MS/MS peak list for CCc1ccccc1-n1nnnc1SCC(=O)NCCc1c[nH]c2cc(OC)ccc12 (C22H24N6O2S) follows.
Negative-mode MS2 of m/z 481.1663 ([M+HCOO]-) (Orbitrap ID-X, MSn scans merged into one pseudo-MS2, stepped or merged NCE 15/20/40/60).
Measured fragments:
41.998:10 42.009:11 44.998:9 90.001:3 130.053:15 145.076:100 205.054:6 219.058:11 227.082:3 261.069:15 392.141:4 435.158:21
